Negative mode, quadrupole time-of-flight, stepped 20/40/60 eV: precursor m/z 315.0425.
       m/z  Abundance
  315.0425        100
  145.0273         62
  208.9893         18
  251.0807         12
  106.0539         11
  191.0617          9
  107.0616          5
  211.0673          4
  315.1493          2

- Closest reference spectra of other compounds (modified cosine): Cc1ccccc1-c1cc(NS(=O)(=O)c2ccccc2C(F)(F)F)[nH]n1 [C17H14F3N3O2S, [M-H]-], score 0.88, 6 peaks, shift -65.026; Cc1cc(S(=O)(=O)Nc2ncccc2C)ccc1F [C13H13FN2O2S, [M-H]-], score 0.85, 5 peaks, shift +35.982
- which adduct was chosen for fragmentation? [M-H]-
- What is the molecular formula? C13H11F3N2O2S
- What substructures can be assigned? sulfonamide; benzene ring; pyridine; trifluoromethyl
- Identity: N-(4-methylpyridin-3-yl)-2-(trifluoromethyl)benzene-1-sulfonamide
- Canonical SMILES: Cc1ccncc1NS(=O)(=O)c1ccccc1C(F)(F)F
